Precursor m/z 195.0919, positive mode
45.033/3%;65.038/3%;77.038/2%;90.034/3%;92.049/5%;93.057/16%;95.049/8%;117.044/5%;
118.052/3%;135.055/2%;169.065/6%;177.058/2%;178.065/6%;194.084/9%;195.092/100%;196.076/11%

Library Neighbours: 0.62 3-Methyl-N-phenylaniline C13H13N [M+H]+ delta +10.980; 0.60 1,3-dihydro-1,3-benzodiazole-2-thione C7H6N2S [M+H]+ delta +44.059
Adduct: [M+H]+
Formula: C13H10N2
Fragments: 194.084 C13H10N2+; 178.065 C13H8N+
Smiles: Nc1c2ccccc2nc2ccccc12
Name: aminacrine
Instrument: Orbitrap ID-X
Collision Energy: 60% (normalized)
